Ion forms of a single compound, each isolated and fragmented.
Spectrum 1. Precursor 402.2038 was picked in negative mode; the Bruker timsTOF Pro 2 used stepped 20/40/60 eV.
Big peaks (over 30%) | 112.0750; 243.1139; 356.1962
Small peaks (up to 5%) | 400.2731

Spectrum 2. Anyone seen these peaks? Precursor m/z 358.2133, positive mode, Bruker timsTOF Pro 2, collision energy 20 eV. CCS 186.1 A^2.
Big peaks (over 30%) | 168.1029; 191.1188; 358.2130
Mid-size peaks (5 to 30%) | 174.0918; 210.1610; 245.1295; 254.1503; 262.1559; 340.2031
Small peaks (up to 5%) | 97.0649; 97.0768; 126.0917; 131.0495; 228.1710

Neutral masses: 357.2056 from 402.2038 as [M+HCOO]-, 357.2060 from 358.2133 as [M+H]+.
Formula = C20H27N3O3
Fragments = from the [M+H]+ precursor, 262.1559 C14H20N3O2+, 245.1295 C14H17N2O2+, 191.1188 C11H15N2O+, 174.0918 C11H12NO+, 168.1029 C9H14NO2+
Smiles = C1CNC(=O)CC(c2ccccc2)N1C(=O)CCNC(=O)C1CCCC1
Name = N-[3-oxo-3-(5-oxo-7-phenyl-1,4-diazepan-1-yl)propyl]cyclopentanecarboxamide
